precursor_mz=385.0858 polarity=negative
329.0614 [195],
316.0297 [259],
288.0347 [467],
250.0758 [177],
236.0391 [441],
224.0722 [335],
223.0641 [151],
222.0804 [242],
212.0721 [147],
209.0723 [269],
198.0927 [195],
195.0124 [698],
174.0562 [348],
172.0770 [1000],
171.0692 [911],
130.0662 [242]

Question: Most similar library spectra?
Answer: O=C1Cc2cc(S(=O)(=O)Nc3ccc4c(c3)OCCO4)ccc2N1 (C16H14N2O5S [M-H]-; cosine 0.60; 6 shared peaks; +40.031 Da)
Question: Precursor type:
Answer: [M-H]-
Question: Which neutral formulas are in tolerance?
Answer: C8H22F3N6O2PS2 (-1.2 ppm), C19H18N2O5S (-1.5 ppm), C18H24FO2PS2 (-2.2 ppm), C19H24ClFOS2 (-2.7 ppm), C15H12ClFN10 (+3.1 ppm); 91 CHNOPSFCl formulas within 5 ppm
Question: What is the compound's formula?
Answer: C19H18N2O5S
Question: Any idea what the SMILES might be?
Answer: Cc1noc(C)c1-c1ccc(S(=O)(=O)Nc2ccc3c(c2)OCCO3)cc1
Question: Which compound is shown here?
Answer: N-(2,3-DIHYDRO-1,4-BENZODIOXIN-6-YL)-4-(3,5-DIMETHYL-1,2-OXAZOL-4-YL)BENZENE-1-SULFONAMIDE
Question: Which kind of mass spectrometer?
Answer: Orbitrap ID-X
Question: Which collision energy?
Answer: 60% (normalized)
